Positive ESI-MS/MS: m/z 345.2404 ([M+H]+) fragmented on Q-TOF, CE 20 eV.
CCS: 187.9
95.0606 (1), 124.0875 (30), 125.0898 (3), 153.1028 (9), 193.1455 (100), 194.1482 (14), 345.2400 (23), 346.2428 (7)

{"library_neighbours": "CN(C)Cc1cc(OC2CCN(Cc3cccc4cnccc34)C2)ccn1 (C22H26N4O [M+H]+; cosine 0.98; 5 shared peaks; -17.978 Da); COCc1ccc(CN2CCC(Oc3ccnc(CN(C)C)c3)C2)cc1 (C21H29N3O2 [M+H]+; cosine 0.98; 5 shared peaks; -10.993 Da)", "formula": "C18H28N6O", "smiles": "CCn1nc(C)c(CN2CCC(Oc3ccnc(CN(C)C)c3)C2)n1"}
